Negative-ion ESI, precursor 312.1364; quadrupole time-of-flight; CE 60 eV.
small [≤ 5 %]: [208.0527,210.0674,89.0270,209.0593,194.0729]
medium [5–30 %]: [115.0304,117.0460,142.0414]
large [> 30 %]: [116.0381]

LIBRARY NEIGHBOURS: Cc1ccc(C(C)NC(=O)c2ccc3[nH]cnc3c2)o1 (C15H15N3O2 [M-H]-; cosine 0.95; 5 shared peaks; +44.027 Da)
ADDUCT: [M-H]-
NEUTRAL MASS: 313.1426
CANDIDATE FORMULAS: C14H26ClF2NS (-1.8 ppm), C17H19N3O3 (+3.3 ppm), C17H19F4N (-5.4 ppm), C10H16FN9O2 (+8.2 ppm); 34 CHNOPSFCl formulas within 10 ppm
FORMULA: C17H19N3O3
PRECURSOR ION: C17H18N3O3-
FRAGMENTS: 117.0460 C7H5N2-; 116.0381 C7H4N2-; 115.0304 C7H3N2-
SMILES: CCc1ccc(C(COC)NC(=O)c2ccc3[nH]cnc3c2)o1
